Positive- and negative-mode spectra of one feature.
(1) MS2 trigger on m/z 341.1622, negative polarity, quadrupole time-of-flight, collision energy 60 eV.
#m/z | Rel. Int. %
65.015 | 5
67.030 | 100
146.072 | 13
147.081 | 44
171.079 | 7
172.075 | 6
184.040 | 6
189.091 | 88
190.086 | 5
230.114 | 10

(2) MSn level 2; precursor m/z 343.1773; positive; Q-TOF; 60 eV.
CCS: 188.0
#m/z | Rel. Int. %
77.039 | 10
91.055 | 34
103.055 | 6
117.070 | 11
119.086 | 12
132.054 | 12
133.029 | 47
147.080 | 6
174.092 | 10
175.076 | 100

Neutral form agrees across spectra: 342.1695 from 341.1622 as [M-H]-, 342.1700 from 343.1773 as [M+H]+.
{"formula": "C18H22N4O3", "fragments": "from the [M-H]- precursor, 184.040 C11H6NO2-, 172.075 C11H10NO-, 147.081 C10H11O-, 67.030 C3H3N2-, 65.015 C3HN2-", "smiles": "CC1(C)Cc2cc(C(=O)NC(C)(Cn3cccn3)C(N)=O)ccc2O1", "name": "2-[(2,2-dimethyl-2,3-dihydro-1-benzofuran-5-yl)formamido]-2-methyl-3-(1H-pyrazol-1-yl)propanamide"}
